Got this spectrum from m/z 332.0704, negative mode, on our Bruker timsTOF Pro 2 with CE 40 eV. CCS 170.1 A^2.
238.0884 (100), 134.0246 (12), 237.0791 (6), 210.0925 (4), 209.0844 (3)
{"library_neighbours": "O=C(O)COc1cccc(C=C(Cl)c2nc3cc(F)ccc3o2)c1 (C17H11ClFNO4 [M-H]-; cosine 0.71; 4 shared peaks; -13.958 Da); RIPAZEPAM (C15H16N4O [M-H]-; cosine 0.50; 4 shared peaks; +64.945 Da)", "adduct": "[M-H]-", "candidate_formulas": "C10H16ClN7O2S (+0.6 ppm), C9H18Cl2FN5O3 (+1.8 ppm), C17H16ClNO4 (+2.7 ppm), C9H21Cl2N5O2S (-4.9 ppm), C14H20ClNO4S (-7.4 ppm); 77 CHNOPSFCl formulas within 10 ppm", "formula": "C17H16ClNO4", "fragments": "238.0884 C15H12NO2-, 237.0791 C15H11NO2-, 210.0925 C14H12NO-, 134.0246 C7H4NO2-", "smiles": "Cc1cc(Cl)c(C(=O)Nc2cccc(OCC(=O)O)c2)cc1C"}
